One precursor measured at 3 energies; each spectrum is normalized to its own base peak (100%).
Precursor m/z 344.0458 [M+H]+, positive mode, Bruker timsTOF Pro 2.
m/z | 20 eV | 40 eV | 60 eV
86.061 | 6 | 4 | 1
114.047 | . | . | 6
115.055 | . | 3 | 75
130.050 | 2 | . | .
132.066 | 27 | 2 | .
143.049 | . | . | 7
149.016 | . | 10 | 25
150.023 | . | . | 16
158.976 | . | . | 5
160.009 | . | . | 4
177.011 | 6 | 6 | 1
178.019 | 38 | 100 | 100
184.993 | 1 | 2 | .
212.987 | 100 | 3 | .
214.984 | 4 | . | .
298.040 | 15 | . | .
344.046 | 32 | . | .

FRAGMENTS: 298.040 C14H14Cl2NO2+; 212.987 C10H7Cl2O+; 150.023 C9H7Cl+; 149.016 C9H6Cl+; 132.066 C5H10NO3+; 115.055 C9H7+
FORMULA: C15H15Cl2NO4
SMILES: O=C(O)C1CN(C(=O)C2CC2c2ccc(Cl)cc2Cl)CCO1
